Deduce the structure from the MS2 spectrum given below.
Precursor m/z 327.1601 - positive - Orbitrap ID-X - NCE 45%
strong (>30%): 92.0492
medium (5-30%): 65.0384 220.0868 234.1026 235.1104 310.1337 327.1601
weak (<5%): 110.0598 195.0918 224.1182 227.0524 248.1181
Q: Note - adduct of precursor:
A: [M+H]+
Q: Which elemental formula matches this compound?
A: C21H18N4
Q: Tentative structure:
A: Cc1ccc2nc(NCc3cccnc3)nc(-c3ccccc3)c2c1
